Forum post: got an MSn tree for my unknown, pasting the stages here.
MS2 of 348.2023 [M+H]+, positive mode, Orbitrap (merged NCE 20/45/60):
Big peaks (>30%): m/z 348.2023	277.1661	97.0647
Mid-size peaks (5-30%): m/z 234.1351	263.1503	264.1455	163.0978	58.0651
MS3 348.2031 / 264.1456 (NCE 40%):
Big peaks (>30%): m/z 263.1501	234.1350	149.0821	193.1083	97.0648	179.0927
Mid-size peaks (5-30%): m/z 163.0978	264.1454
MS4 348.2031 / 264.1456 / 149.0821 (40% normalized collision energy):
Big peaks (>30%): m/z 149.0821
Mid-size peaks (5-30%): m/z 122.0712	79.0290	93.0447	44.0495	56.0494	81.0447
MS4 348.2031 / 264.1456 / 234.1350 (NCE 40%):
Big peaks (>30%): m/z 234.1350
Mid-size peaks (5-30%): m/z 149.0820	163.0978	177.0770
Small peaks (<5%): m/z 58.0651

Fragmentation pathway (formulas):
C17H26N5O3+, minus C5H8O gives C12H18N5O2+, minus C5H9NO2 gives C7H9N4+
C17H26N5O3+, minus C5H8O gives C12H18N5O2+, minus CH2O gives C11H16N5O+
Elemental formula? C17H25N5O3
Structural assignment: CN1CCN(c2cc(N3CCOC4(CCCOC4)C3)ncn2)CC1=O
